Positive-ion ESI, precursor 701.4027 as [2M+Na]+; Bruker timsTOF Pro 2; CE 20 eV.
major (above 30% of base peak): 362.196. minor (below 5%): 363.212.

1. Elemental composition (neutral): C19H25N5O
2. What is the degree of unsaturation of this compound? 10
